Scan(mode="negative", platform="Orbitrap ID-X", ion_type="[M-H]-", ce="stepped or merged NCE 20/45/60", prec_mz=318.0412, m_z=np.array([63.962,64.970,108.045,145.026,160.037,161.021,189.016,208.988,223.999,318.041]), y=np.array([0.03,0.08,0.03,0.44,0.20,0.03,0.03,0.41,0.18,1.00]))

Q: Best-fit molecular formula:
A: C13H12F3NO3S
Q: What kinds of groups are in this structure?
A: sulfonamide, benzene ring, furan, trifluoromethyl
Q: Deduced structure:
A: O=S(=O)(NCCc1ccoc1)c1cccc(C(F)(F)F)c1
